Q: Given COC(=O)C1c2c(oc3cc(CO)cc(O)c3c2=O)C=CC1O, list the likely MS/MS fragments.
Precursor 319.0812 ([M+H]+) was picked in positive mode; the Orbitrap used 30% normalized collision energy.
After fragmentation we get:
151.0754 93
257.0808 22 C15H13O4+
259.0600 999 C14H11O5+
